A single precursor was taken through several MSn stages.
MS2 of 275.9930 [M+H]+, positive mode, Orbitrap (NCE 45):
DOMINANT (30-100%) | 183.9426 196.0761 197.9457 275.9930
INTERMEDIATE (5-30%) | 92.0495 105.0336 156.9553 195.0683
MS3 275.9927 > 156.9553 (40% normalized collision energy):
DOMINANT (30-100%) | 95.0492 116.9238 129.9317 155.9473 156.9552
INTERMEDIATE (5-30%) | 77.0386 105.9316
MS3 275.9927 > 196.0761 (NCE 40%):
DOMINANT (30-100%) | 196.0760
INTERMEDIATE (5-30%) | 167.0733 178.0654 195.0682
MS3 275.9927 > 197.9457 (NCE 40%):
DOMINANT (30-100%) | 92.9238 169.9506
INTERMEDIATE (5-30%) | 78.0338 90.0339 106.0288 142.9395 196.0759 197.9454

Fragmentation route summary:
C13H10NOSe+ -(C6H6)-> C7H4NOSe+
1. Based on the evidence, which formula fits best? C13H9NOSe
2. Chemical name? ebselen
3. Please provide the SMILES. O=c1c2ccccc2[se]n1-c1ccccc1
